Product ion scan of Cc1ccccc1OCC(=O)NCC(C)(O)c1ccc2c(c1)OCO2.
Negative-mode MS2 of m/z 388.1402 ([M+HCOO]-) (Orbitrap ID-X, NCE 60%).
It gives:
moz:133.029; y:3
moz:120.081; y:3
moz:107.050; y:52
moz:106.066; y:3
moz:75.008; y:22
moz:44.998; y:100
